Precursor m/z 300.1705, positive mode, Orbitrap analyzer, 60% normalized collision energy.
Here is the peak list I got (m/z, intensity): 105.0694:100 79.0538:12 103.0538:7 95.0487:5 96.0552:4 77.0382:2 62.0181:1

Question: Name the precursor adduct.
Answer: [M+H]+
Question: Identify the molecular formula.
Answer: C17H21N3O2
Question: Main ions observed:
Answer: 105.0694 C8H9+; 103.0538 C8H7+; 96.0552 C4H6N3+; 95.0487 C6H7O+; 79.0538 C6H7+
Question: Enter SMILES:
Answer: c1ccc(C)cc1Cn1nccc1NC(=O)C1CCOCC1
